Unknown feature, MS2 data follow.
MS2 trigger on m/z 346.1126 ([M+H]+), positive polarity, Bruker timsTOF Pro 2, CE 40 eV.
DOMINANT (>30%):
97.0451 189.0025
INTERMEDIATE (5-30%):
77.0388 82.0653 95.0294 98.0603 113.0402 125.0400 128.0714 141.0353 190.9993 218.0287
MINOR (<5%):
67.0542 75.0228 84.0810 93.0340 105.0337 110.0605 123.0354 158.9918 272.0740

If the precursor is [M+H]+, then M = 346.1126 - 1.0073 = 345.1053 Da.
Mass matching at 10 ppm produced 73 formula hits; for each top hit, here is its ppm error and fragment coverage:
C13H14F3N5O3 +1.3 ppm, 99%
C15H20FNO5S +2.0 ppm, 99%
C17H17FN3O2P +3.1 ppm, 100%
Fragment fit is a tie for C15H20FNO5S and C17H17FN3O2P. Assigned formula C15H20FNO5S (+2.0 ppm, RDBE 6).
With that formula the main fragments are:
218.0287 C8H9FNO3S+, loss of C7H12O2
189.0025 C7H6FO3S+, loss of C8H15NO2
113.0402 C6H6FO+, loss of C9H15NO4S
97.0451 C6H6F+, loss of C9H15NO5S
95.0294 C6H4F+, loss of C9H17NO5S
82.0653 C5H8N+, loss of C10H13FO5S
77.0388 C6H5+, loss of C9H16FNO5S; phenyl
Explained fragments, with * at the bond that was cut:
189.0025 *S(=O)(=O)c1cc(F)ccc1OC
113.0402 *Oc1ccc(F)cc1*
97.0451 *c1ccc(F)cc1*
95.0294 *c1ccc(F)cc1*
Verdict: C1CC(C(=O)OCC)CCN1S(=O)(=O)c1cc(F)ccc1OC (formula C15H20FNO5S).
